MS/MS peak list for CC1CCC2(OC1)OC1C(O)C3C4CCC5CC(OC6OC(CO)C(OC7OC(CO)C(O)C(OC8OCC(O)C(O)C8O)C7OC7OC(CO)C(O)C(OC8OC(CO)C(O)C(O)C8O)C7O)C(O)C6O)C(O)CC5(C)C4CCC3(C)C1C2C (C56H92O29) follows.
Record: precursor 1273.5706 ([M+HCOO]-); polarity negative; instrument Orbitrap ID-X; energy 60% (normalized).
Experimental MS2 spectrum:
- tall (above 30% of base peak): 71.013,85.029,89.024,95.013,101.024,113.024
- medium (5-30%): 73.029,83.013,87.008,97.029,99.009,161.045
